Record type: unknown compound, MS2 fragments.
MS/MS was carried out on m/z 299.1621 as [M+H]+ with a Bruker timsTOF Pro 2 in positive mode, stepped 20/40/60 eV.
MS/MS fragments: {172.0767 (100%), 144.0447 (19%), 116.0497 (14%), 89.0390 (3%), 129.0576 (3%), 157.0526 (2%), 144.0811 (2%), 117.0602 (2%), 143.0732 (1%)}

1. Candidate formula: C15H18N6O
2. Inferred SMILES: CCn1cc(C(=O)Nc2nc(N(C)C)n[nH]2)c2ccccc21
3. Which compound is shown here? N-[3-(dimethylamino)-1H-1,2,4-triazol-5-yl]-1-ethyl-1H-indole-3-carboxamide
